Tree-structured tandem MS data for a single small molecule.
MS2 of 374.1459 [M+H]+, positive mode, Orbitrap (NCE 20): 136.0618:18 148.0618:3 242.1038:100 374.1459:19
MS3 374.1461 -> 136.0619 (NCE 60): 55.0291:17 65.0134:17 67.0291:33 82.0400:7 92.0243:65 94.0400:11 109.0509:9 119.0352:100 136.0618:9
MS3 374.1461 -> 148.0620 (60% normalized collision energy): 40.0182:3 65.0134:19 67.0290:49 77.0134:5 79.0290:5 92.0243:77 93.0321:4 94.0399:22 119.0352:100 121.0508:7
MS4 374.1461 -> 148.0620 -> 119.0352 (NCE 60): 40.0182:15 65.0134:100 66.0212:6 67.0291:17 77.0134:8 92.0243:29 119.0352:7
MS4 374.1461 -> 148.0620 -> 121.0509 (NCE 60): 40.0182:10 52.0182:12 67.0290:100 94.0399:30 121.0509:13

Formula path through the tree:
C17H20N5O5+ -(C12H14O5)-> C5H6N5+
C17H20N5O5+ -(C11H14O5)-> C6H6N5+ -(CH3N)-> C5H3N4+
C17H20N5O5+ -(C11H14O5)-> C6H6N5+ -(CHN)-> C5H5N4+
So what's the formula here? C17H19N5O5
What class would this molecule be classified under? Nucleosides, nucleotides, and analogues > Purine nucleosides
Putative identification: N6-(4-Hydroxybenzyl)-adenosine
Annotation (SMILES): OCC1OC(n2cnc3c(NCc4ccc(O)cc4)ncnc32)C(O)C1O
List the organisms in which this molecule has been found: Solanum lycopersicum, Gastrodia elata
